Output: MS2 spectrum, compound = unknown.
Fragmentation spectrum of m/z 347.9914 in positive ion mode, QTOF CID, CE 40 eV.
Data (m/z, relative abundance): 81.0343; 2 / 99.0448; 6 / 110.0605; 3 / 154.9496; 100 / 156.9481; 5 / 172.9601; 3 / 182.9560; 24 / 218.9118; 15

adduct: [M+H]+
formula: C12H14BrNO4S
smiles: CN(C1CC(C(=O)O)C1)S(=O)(=O)c1ccc(Br)cc1
